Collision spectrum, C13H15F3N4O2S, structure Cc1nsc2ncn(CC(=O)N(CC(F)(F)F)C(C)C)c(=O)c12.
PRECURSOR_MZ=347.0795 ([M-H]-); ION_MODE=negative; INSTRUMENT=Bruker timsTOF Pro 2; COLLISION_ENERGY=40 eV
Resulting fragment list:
138.9980 5
165.0117 3
166.0085 100
190.0093 7
192.0210 3
202.0099 5
216.0084 3
222.0139 9
228.9838 7
236.0175 4
244.0063 8
264.0128 14
